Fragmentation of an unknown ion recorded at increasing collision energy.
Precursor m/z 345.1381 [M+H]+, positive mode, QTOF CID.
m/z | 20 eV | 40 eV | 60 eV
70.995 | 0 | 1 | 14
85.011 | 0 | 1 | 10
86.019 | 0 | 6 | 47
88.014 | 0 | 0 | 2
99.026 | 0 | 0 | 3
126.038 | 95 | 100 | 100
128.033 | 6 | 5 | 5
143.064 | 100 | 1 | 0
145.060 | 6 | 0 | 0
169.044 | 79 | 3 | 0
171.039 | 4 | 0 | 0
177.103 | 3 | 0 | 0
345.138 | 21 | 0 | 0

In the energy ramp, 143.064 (C6H11N2S+) starts as the base peak and 126.038 (C6H8NS+) ends as it.
- What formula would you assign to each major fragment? 169.044 C7H9N2OS+, 143.064 C6H11N2S+, 126.038 C6H8NS+
- Formula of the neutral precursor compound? C17H20N4O2S
- Compound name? 1-{2-[4-(cyanomethyl)phenoxy]ethyl}-3-[(4,5-dimethyl-1,3-thiazol-2-yl)methyl]urea
- Give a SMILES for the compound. Cc1nc(CNC(=O)NCCOc2ccc(CC#N)cc2)sc1C
